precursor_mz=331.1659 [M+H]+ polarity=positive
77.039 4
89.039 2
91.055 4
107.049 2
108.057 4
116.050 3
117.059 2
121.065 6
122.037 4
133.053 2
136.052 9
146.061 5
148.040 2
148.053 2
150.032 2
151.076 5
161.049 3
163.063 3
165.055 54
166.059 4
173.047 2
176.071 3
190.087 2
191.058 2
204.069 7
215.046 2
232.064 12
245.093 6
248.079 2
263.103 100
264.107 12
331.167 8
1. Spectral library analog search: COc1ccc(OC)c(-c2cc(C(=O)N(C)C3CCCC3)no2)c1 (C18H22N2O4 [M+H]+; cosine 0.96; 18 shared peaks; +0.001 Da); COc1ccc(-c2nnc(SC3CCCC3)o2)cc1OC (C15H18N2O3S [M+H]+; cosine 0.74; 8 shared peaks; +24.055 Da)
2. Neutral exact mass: 330.1580
3. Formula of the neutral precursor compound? C18H22N2O4
4. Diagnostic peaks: 77.039 = phenyl
5. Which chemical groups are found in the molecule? amide, methoxy, benzene ring
6. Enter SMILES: COc1ccc(OC)c(-c2cc(C(=O)N(C)C(C)C3CC3)no2)c1
7. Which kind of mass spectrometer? Bruker timsTOF Pro 2
8. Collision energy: stepped 20/40/60 eV
9. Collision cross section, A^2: 260.9
